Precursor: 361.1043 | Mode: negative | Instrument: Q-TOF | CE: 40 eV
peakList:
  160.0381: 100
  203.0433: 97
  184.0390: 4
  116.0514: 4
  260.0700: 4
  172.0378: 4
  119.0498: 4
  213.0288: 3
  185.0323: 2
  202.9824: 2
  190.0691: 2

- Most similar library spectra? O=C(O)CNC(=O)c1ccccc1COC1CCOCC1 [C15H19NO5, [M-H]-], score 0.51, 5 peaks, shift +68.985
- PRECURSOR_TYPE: [M-H]-
- Proposed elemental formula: C16H13F3N6O
- What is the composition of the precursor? C16H12F3N6O-
- Exercise: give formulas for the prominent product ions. 213.0288 C9H4F3N2O-; 203.0433 C8H6F3N2O-; 172.0378 C8H5F3N-; 160.0381 C7H5F3N-; 119.0498 C8H7O-
- Tentative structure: Cc1nc(C(F)(F)F)ccc1C(=O)NC(c1ccccc1)c1nnn[nH]1
